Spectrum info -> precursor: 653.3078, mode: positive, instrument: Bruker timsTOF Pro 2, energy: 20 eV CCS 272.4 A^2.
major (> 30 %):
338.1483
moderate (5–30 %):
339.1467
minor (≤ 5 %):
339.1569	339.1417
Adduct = [2M+Na]+
Formula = C17H21N3O3
Fragments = 338.1483 C17H21N3NaO3+
